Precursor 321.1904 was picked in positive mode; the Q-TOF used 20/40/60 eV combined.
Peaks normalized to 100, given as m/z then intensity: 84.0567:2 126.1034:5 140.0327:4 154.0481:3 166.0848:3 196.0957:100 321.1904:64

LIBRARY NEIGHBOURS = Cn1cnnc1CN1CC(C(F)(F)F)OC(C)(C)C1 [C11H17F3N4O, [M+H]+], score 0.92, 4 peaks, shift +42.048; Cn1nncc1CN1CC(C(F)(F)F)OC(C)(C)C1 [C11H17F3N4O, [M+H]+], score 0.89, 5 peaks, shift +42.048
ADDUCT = [M+H]+
CANDIDATE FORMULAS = C10H25N8O2P (-2.1 ppm), C14H23F3N4O (+2.3 ppm), C16H24N4O3 (-5.4 ppm), C13H25FN4O4 (-8.9 ppm); 20 CHNOPSFCl formulas within 10 ppm
FORMULA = C14H23F3N4O
GROUPS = tertiary amine, morpholine, trifluoromethyl
SMILES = CCCn1c(C)nnc1CN1CC(C(F)(F)F)OC(C)(C)C1
NAME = 2,2-dimethyl-4-[(5-methyl-4-propyl-4H-1,2,4-triazol-3-yl)methyl]-6-(trifluoromethyl)morpholine
